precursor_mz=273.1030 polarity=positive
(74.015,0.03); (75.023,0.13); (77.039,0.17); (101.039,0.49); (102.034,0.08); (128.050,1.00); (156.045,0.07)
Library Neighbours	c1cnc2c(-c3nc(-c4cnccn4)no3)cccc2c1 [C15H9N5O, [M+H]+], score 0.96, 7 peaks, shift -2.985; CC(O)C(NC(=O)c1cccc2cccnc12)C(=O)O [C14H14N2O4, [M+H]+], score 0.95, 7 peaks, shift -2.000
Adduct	[M+H]+
Formula	C18H12N2O
Diagnostic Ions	77.039 = phenyl
Smiles	C#Cc1cccc(NC(=O)c2cccc3cccnc23)c1
Instrument	Bruker timsTOF Pro 2
Collision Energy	60 eV
Ccs	166.0
